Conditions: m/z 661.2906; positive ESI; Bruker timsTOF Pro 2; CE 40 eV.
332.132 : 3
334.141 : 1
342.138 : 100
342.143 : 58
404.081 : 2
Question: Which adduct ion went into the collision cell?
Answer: [2M+Na]+
Question: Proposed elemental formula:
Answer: C17H19F2N3O
